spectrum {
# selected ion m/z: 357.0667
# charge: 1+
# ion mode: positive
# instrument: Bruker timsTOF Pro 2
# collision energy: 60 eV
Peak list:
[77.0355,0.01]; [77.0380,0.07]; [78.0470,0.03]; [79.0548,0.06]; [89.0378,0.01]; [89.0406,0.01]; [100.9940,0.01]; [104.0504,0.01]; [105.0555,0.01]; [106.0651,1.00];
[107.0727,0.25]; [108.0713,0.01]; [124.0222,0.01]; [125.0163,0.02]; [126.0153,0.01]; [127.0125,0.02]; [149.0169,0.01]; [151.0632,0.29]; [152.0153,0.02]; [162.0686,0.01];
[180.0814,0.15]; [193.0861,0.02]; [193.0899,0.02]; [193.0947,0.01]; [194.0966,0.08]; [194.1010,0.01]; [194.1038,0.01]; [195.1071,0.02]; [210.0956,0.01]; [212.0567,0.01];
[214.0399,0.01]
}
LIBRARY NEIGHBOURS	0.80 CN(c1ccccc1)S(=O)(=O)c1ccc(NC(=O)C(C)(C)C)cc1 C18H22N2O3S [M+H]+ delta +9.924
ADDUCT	[M+NH4]+
NEUTRAL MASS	339.0332
FORMULA	C15H14ClNO4S
FRAGMENTS	107.0727 C7H9N+, 106.0651 C7H8N+, 79.0548 C6H7+, 77.0380 C6H5+
DIAGNOSTIC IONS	77.0380 = phenyl
GROUPS	carboxylic acid, aniline nitrogen, sulfonamide, benzene ring, aryl chloride
SMILES	Cc1cc(Cl)ccc1S(=O)(=O)Nc1cccc(CC(=O)O)c1
